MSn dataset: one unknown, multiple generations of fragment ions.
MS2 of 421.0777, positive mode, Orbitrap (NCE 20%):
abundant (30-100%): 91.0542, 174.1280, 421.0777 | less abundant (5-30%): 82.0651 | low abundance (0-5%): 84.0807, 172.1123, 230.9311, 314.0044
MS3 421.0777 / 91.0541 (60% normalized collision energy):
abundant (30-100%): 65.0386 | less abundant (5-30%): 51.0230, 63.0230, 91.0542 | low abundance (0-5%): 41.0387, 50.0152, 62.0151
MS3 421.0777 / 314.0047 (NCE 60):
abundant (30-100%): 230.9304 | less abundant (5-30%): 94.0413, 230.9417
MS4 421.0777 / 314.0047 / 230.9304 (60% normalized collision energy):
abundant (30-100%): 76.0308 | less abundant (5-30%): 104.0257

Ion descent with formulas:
C19H22IN2O+, minus C12H15IN2O gives C7H7+
C19H22IN2O+, minus C7H9N gives C12H13INO+, minus C5H9N gives C7H4IO+
{"adduct": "[M+H]+", "formula": "C19H21IN2O", "smiles": "c1(C(=O)NC2CCN(Cc3ccccc3)CC2)ccc(I)cc1", "name": "4-IBP"}
